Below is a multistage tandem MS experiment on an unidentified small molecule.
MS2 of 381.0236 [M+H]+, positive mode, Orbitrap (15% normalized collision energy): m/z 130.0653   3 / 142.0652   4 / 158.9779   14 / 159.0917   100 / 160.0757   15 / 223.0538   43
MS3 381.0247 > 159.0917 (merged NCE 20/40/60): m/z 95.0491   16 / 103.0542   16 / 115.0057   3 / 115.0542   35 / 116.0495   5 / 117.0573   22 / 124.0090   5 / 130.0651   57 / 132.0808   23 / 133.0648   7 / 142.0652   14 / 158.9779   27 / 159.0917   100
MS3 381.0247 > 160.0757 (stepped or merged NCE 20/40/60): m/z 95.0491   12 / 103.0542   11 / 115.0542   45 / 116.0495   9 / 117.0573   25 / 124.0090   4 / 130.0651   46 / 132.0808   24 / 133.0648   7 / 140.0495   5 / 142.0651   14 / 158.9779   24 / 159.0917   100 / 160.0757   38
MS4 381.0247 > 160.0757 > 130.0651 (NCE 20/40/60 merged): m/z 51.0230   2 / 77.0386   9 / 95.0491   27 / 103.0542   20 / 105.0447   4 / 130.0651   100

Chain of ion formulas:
C15H14ClN4O2S2+ -(C5H3ClN2O2S2)-> C10H11N2+
Formula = C15H13ClN4O2S2
Smiles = NCCc1cn(S(=O)(=O)c2c(Cl)nc3sccn23)c2ccccc12
